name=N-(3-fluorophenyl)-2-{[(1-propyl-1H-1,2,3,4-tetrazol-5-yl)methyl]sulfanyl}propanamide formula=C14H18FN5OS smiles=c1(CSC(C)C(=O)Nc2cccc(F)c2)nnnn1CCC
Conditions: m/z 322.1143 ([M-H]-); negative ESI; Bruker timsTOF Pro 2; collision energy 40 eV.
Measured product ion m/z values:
strong (>30%): 110.042
medium (5-30%): 73.012 83.062 84.987 90.036 157.056 164.052
weak (<5%): 156.049
Ion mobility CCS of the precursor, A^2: 169.3
